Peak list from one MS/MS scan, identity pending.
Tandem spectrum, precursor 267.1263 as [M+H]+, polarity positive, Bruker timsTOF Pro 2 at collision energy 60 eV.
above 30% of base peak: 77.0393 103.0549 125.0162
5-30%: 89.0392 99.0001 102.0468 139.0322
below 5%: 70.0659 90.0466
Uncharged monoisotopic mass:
266.1186
Loss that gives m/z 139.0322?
C6H12N2O
Which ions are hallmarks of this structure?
125.0162 = chlorobenzyl; 77.0393 = phenyl; 70.0659 = pyrrolinium (proline/pyrrolidine immonium)
Which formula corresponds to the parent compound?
C14H19ClN2O
Substructures:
amide; secondary amine; benzene ring; pyrrolidine; aryl chloride
Structure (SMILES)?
CN(C(=O)CCc1ccccc1Cl)C1CCNC1
Record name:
3-(2-chlorophenyl)-N-methyl-N-(pyrrolidin-3-yl)propanamide
